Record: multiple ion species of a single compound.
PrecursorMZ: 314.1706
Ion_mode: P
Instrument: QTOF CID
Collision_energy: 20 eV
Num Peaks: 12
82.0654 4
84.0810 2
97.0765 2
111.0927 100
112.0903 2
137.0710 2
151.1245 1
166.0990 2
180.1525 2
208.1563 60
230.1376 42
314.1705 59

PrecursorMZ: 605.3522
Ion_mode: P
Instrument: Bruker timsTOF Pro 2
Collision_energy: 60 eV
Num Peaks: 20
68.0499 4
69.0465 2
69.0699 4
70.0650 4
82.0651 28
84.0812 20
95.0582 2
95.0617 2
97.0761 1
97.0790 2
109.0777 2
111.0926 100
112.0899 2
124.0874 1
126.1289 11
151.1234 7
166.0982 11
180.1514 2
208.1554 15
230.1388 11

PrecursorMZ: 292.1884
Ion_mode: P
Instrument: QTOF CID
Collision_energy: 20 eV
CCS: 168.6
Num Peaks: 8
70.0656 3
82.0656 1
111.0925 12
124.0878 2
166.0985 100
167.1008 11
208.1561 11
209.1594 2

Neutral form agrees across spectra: 291.1814 from 314.1706 as [M+Na]+, 291.1815 from 605.3522 as [2M+Na]+, 291.1811 from 292.1884 as [M+H]+.
Formula: C13H21N7O
Fragments: from the [2M+Na]+ precursor, 208.1554 C10H18N5+, 166.0982 C8H12N3O+, 111.0926 C6H11N2+, 84.0812 C5H10N+, 82.0651 C5H8N+
Smiles: CCCCn1nnnc1CN1CCCC1c1noc(C)n1
